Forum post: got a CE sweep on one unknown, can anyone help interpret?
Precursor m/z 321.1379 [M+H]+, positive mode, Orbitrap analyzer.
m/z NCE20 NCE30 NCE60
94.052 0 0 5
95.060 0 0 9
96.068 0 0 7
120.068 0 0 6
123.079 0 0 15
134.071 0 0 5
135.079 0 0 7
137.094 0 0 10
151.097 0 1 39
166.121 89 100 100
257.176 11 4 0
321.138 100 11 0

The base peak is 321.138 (C15H21N4O2S+) when the collision energy is low and 166.121 (C8H14N4+) when it is high.
1. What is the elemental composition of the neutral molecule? C15H20N4O2S
2. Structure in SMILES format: Cc1nc(N(C)C)nc(C)c1NS(=O)(=O)Cc1ccccc1
